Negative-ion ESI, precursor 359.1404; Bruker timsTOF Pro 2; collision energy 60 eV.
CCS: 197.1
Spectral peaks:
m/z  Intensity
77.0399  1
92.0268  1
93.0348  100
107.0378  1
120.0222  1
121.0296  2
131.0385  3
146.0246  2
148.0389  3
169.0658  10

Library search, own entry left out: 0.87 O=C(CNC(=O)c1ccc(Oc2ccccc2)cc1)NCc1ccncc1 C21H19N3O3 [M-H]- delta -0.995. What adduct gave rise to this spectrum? [M-H]-. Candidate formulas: C22H20N2O3 (+0.8 ppm), C13H29ClN2O5S (-2.5 ppm), C16H22F2N2O5 (-5.6 ppm), C14H27ClF2N2O2S (+7.5 ppm); 86 CHNOPSFCl formulas within 10 ppm. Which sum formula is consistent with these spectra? C22H20N2O3. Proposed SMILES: O=C(CNC(=O)c1ccc(Oc2ccccc2)cc1)NCc1ccccc1.
